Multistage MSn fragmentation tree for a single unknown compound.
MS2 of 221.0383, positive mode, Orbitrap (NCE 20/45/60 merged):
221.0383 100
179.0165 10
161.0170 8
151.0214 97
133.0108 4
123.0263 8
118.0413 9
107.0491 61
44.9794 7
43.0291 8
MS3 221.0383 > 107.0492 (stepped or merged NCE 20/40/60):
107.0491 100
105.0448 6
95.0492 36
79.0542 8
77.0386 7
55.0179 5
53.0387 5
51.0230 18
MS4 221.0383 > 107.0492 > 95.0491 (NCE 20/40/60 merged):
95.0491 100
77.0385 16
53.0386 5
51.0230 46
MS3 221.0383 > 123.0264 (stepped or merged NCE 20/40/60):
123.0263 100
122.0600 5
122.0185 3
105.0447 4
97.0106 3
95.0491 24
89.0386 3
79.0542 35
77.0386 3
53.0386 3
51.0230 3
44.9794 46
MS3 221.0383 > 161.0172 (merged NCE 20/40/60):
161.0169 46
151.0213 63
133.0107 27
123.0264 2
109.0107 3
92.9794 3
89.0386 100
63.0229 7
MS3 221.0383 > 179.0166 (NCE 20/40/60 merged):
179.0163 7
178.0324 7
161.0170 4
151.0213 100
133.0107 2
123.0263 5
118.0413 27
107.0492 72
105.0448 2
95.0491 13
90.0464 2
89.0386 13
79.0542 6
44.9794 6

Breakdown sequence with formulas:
C10H9N2O2S+ -(C3H2N2O2)-> C7H7S+
C10H9N2O2S+ -(C2H4O2)-> C8H5N2S+
C10H9N2O2S+ -(CH2N2)-> C9H7O2S+
Question: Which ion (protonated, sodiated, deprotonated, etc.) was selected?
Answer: [M+H]+
Question: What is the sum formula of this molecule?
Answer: C10H8N2O2S
Question: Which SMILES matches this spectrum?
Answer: NC1=NC(=O)C(=Cc2ccc(O)cc2)S1
